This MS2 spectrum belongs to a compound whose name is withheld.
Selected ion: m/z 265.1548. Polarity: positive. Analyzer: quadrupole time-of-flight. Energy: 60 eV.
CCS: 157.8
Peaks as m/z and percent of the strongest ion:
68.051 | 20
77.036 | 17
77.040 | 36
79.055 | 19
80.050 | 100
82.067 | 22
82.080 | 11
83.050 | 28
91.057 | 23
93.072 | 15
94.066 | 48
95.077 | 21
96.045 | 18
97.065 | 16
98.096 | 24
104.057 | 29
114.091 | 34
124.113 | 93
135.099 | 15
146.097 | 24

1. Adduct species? [M+H]+
2. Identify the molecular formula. C14H20N2O3
3. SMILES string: CCc1nocc1C(=O)N1CCCCC12CCOC2
4. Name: 6-(3-ethyl-1,2-oxazole-4-carbonyl)-2-oxa-6-azaspiro[4.5]decane
